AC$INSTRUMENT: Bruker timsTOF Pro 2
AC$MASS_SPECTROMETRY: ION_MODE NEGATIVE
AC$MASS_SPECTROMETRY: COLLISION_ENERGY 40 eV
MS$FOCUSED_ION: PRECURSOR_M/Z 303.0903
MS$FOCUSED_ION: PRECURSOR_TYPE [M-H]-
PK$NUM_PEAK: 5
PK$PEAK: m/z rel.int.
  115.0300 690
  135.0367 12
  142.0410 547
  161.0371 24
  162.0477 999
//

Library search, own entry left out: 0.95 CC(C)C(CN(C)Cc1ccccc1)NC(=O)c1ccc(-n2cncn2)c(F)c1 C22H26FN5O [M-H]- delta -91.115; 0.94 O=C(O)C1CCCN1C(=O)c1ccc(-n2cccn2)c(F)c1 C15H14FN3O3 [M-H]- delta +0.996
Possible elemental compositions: C7H19ClFN6O2P (-1.3 ppm), C14H13FN4O3 (+1.3 ppm), C14H22ClO3P (-6.4 ppm), C17H20OS2 (+6.6 ppm), C9H22ClN2O5P (+6.9 ppm); 53 CHNOPSFCl formulas within 10 ppm
Suggest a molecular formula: C14H13FN4O3
Which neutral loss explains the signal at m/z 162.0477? C6H7NO3
Annotated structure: O=C(NC1CC(C(=O)O)C1)c1ccc(-n2cncn2)c(F)c1
